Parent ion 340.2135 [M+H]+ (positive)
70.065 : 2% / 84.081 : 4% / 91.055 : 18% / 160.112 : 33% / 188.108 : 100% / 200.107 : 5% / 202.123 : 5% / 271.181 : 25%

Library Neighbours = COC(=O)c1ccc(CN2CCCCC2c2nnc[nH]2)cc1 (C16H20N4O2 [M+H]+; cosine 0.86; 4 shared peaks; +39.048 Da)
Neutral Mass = 339.2059
Formula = C19H25N5O
Smiles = O=C(c1ccc(CN2CCCC2Cn2cncn2)cc1)N1CCCC1
Instrument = Bruker timsTOF Pro 2
Collision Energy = 40 eV
Ccs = 176.6
